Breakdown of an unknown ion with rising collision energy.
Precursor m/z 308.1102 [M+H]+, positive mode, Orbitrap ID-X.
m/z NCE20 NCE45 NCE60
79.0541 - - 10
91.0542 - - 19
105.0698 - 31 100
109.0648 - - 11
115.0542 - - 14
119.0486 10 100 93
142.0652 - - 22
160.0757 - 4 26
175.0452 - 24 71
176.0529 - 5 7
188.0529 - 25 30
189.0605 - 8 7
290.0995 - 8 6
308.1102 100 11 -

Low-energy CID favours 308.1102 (C19H18NOS+), whereas high-energy CID favours 105.0698 (C8H9+).
- Give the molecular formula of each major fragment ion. 188.0529 C11H10NS+; 175.0452 C10H9NS+; 142.0652 C10H8N+; 119.0486 C8H7O+; 115.0542 C9H7+; 105.0698 C8H9+; 91.0542 C7H7+
- Formula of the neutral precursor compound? C19H17NOS
- Annotation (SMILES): c1cc(C(=O)CSc2cc(C)c3ccccc3n2)ccc1C
- Proper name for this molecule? 1-(4-methylphenyl)-2-[(4-methyl-2-quinolinyl)sulfanyl]ethanone
